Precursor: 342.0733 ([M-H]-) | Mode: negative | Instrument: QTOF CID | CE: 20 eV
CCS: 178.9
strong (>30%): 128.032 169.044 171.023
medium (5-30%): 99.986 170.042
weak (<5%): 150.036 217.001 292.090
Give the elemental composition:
C14H15F2N3O3S
Annotation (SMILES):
CC(C)c1noc(CS(=O)CC(=O)Nc2cc(F)ccc2F)n1
Identify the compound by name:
N-(2,5-difluorophenyl)-2-{[3-(propan-2-yl)-1,2,4-oxadiazol-5-yl]methanesulfinyl}acetamide
